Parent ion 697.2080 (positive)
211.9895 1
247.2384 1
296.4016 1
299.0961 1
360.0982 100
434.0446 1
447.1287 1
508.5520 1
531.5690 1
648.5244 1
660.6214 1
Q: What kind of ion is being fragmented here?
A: [2M+Na]+
Q: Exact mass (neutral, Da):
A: 337.1096
Q: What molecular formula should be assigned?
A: C15H19N3O4S
Q: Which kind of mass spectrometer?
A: Bruker timsTOF Pro 2
Q: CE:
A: 20/40/60 eV combined
Q: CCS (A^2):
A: 240.6
